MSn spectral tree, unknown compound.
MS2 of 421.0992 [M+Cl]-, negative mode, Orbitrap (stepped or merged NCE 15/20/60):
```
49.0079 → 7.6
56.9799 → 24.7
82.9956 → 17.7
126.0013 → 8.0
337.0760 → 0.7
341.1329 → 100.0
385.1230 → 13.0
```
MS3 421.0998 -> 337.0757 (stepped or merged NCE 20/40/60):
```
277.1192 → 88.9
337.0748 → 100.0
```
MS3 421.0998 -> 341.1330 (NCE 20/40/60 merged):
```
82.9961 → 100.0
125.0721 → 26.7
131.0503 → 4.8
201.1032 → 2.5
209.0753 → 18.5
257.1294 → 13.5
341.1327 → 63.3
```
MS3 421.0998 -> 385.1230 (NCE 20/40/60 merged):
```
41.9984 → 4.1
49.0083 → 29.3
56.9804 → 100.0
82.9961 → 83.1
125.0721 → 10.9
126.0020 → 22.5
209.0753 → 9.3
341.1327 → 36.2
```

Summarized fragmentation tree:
C20H22ClN2O4S- -(CHClO2)-> C19H21N2O2S-
C20H22ClN2O4S- -(ClH)-> C20H21N2O4S-
Q: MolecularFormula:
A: C20H22N2O4S
Q: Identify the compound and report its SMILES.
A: O=C(O)c1ccc(C(=O)NC2CCN(C(=O)CCc3ccccc3)CC2)s1
